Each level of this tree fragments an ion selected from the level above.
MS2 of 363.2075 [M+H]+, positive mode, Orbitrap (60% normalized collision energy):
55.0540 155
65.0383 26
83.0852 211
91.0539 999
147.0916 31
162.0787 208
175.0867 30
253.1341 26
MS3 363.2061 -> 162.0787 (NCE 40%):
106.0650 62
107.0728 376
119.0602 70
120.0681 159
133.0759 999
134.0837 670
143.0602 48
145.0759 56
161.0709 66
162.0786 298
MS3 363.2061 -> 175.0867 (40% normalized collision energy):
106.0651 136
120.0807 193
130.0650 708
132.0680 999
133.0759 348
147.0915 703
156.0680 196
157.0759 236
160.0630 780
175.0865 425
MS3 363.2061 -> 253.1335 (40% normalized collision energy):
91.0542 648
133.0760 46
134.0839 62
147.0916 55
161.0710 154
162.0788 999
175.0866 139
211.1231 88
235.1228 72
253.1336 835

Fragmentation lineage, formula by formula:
C23H27N2O2+ -(C14H17O)-> C9H10N2O+
C23H27N2O2+ -(C13H16O)-> C10H11N2O+
C23H27N2O2+ -(C7H10O)-> C16H17N2O+
Formula	C23H26N2O2
Smiles	O=C(Nc1ccc2c(c1)CCC(=O)N2Cc1ccccc1)C1CCCCC1
Name	N-(1-benzyl-2-oxo-1,2,3,4-tetrahydroquinolin-6-yl)cyclohexanecarboxamide
